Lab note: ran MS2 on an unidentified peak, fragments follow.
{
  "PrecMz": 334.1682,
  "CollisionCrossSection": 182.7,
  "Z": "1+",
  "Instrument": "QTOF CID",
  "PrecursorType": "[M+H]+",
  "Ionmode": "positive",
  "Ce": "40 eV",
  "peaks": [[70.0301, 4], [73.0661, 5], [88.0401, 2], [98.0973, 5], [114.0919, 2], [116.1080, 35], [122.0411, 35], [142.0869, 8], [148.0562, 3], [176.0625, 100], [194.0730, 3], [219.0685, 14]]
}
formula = C16H20FN5O2
name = N-{[3-(4-fluorophenyl)-1H-1,2,4-triazol-5-yl]methyl}-2,2-dimethylmorpholine-4-carboxamide
smiles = C1COC(C)(C)CN1C(=O)NCc1nc(-c2ccc(F)cc2)n[nH]1
